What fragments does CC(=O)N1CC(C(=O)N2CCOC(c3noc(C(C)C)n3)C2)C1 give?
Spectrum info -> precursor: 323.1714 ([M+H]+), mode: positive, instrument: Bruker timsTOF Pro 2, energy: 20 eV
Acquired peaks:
86.060 3 C4H8NO+
128.082 5 C5H10N3O+
154.061 3 C6H8N3O2+
182.093 20 C8H12N3O2+
194.093 14 C9H12N3O2+
198.124 10 C9H16N3O2+
210.125 100 C10H16N3O2+
252.135 10 C12H18N3O3+
253.131 6 C11H17N4O3+
264.137 3 C13H18N3O3+
282.145 38
323.172 61 C15H23N4O4+
CCS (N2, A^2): 179.9
